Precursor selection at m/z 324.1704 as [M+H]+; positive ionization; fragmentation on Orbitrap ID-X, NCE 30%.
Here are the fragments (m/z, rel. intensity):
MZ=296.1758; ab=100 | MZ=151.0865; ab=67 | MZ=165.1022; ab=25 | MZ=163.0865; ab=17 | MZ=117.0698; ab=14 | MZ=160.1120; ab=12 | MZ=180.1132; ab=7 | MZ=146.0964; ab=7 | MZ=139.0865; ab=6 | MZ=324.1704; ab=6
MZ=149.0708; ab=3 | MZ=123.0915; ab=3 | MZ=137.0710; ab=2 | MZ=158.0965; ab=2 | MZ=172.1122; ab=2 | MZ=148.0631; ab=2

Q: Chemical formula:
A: C19H21N3O2
Q: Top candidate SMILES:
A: C1C(=O)N(c2ccnc(OC)c2)CCN1C1Cc2ccccc2C1
